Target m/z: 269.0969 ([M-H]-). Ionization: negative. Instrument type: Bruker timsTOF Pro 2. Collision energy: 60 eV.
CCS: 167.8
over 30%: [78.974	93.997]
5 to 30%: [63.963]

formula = C12H18N2O3S
smiles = CCc1ccc(C(=O)NCCNS(C)(=O)=O)cc1
